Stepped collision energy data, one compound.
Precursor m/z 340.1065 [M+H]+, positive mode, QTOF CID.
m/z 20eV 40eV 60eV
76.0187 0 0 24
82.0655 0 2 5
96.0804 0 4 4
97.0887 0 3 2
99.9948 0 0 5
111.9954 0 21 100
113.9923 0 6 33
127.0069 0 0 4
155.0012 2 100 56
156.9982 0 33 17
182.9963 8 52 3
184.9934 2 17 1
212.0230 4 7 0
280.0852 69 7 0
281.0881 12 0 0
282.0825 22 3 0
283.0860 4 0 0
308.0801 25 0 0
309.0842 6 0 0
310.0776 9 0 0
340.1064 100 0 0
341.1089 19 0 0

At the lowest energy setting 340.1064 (C15H19ClN3O4+) is the base peak; at the highest, 111.9954 (C5H3ClN+) is.
Interpreted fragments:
308.0801 C14H15ClN3O3+, 280.0852 C13H15ClN3O2+, 182.9963 C7H4ClN2O2+, 155.0012 C6H4ClN2O+, 111.9954 C5H3ClN+, 76.0187 C5H2N+
Suggest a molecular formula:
C15H18ClN3O4
Putative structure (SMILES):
COC(=O)C1CCN(C(=O)c2ncc(C(N)=O)cc2Cl)CC1C
